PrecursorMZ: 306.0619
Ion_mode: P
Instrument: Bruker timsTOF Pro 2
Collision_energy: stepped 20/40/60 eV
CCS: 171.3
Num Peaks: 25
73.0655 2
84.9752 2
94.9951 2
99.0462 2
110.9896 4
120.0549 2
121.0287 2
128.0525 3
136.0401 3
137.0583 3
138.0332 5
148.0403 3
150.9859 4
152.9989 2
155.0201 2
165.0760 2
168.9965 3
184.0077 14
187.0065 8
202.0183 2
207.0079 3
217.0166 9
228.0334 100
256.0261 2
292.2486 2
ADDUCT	[M+H]+
NEUTRAL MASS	305.0569
CANDIDATE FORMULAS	C9H21Cl2N3S2 (-2.5 ppm), C11H16Cl2F3NO (-4.9 ppm), C12H14ClF2N3S (-6.2 ppm), C7H14ClF2N5O2S (+7.0 ppm), C11H15NO7S (-7.5 ppm); 57 CHNOPSFCl formulas within 10 ppm
FORMULA	C11H15NO7S
PRECURSOR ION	C11H16NO7S+
FRAGMENTS	228.0334 C9H10NO4S+, 217.0166 C8H9O5S+, 187.0065 C7H7O4S+
GROUPS	carboxylic acid, ester, methoxy, sulfonamide, furan
SMILES	COC(=O)c1c(C)oc(C)c1S(=O)(=O)NC(C)C(=O)O
